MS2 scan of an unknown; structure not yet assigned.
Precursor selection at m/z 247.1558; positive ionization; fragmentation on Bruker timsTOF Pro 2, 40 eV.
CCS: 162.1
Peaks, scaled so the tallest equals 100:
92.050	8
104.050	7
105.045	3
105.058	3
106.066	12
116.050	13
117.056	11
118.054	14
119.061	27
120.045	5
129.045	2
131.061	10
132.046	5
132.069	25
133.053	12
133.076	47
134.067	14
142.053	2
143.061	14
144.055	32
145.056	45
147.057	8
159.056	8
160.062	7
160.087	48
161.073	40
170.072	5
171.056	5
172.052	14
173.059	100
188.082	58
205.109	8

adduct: [M+H]+
neutral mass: 246.1481
precursor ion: C13H19N4O+
fragments: 188.082 C10H10N3O+, 173.059 C9H7N3O+, 160.087 C9H10N3+
formula: C13H18N4O
rdbe: 7
groups: primary amine; pyridine; pyrazole
smiles: c1nn(C)c(CN)c1-c1cncc(OC(C)C)c1
